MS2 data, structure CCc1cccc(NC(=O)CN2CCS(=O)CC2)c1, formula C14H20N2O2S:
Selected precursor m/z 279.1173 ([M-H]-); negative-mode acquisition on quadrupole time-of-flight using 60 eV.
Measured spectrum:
105.058 7
120.082 100
132.047 5
160.075 4
